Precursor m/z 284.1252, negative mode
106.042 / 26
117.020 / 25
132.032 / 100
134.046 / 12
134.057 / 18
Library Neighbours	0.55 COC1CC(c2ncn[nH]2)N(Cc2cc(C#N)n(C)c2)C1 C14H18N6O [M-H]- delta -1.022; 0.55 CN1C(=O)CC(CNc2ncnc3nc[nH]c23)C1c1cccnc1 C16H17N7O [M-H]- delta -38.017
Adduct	[M-H]-
Formula	C13H15N7O
Smiles	Cn1cccc1C(=O)NCCNc1ncc2[nH]ncc2n1
Name	1-methyl-N-[2-({1H-pyrazolo[4,3-d]pyrimidin-5-yl}amino)ethyl]-1H-pyrrole-2-carboxamide
Instrument	Bruker timsTOF Pro 2
Collision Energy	60 eV
Ccs	180.2
